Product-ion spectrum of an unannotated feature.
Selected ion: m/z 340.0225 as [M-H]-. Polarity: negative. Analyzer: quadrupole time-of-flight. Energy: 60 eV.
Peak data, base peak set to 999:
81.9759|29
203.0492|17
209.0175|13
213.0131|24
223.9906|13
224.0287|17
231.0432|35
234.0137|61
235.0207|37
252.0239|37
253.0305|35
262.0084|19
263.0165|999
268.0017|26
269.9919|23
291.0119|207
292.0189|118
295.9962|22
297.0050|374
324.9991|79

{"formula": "C16H11N3O2S2", "smiles": "COc1ccc(-c2cc3nc(-c4cncs4)[nH]c(=O)c3s2)cc1"}
